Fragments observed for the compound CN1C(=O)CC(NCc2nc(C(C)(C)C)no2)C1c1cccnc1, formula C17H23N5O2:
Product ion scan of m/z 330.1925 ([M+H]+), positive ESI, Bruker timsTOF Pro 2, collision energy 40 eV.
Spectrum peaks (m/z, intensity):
peaks = [(118.066,41),(132.069,14),(145.077,28),(147.092,50),(162.103,29),(173.072,31),(175.087,100),(204.114,46)]
